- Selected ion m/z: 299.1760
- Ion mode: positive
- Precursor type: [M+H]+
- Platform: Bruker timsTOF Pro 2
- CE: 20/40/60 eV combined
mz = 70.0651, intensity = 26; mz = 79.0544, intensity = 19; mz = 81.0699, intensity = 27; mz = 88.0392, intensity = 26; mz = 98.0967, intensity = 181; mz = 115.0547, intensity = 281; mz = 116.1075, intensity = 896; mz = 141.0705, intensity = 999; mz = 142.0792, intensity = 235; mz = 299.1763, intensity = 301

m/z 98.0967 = C6H12N+
What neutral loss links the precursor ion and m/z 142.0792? C7H13N2O2
Formula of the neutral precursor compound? C18H22N2O2
Degree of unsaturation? 9
Write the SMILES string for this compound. O=C(NCc1ccc2ccccc2c1)N1CCCC(CO)C1
